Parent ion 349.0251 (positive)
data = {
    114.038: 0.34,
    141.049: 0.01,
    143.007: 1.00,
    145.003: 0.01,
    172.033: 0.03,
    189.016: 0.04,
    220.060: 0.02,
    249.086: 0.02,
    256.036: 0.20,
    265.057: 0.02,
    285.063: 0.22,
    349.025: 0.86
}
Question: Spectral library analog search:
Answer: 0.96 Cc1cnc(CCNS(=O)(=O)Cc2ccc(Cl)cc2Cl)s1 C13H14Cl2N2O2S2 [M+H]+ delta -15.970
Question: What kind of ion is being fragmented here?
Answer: [M+H]+
Question: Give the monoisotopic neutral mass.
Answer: 348.0169
Question: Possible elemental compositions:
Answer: C13H14ClFN2O2S2 (+2.6 ppm), C13H8N4O6S (+3.9 ppm), C8H8F4N4O5S (+7.7 ppm); 140 CHNOPSFCl formulas within 10 ppm
Question: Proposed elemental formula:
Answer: C13H14ClFN2O2S2
Question: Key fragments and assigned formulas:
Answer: 143.007 C7H5ClF+
Question: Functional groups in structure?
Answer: sulfonamide; benzene ring; thiazole; aryl fluoride; aryl chloride
Question: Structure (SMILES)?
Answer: Cc1cnc(CCNS(=O)(=O)Cc2cc(Cl)ccc2F)s1
Question: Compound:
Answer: 1-(5-chloro-2-fluorophenyl)-N-[2-(5-methyl-1,3-thiazol-2-yl)ethyl]methanesulfonamide
Question: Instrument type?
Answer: Bruker timsTOF Pro 2
Question: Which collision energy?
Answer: 20 eV
Question: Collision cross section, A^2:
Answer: 174.0
